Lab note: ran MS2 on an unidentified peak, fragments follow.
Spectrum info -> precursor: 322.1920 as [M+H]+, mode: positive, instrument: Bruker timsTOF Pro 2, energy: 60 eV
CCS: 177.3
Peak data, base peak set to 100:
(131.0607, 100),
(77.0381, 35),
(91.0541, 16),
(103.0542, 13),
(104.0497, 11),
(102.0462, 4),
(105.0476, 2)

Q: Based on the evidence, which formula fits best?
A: C20H23N3O
Q: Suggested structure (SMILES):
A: c1cc(CN2CCCC(CO)(c3ccccc3)C2)cc2[nH]ncc12
Q: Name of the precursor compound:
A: {1-[(1H-indazol-6-yl)methyl]-3-phenylpiperidin-3-yl}methanol
